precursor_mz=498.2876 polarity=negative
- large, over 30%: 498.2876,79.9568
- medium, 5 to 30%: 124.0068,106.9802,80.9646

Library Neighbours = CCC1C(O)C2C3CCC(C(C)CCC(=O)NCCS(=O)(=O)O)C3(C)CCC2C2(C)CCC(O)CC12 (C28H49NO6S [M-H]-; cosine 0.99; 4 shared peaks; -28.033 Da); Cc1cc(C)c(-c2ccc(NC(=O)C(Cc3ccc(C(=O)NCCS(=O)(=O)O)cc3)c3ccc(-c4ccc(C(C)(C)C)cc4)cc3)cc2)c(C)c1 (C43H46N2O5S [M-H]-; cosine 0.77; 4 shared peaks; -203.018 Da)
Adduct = [M-H]-
Formula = C26H45NO6S
Fragments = 124.0068 C2H6NO3S-, 106.9802 C2H3O3S-, 80.9646 HO3S-, 79.9568 O3S-
Diagnostic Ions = 124.0068 = taurine; 79.9568 = SO3 radical anion
Rdbe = 5
Class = Lipids and lipid-like molecules > Steroids and steroid derivatives > Bile acids, alcohols and derivatives
Groups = amide, alcohol, sulfonic acid, steroid-type tetracycle
Name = Taurodeoxycholic acid
Smiles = CC(CCC(=O)NCCS(=O)(=O)O)C1CCC2C3CCC4CC(O)CCC4(C)C3CC(O)C12C
Main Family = Hominidae
Instrument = Orbitrap ID-X
Collision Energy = merged NCE 20/60/75
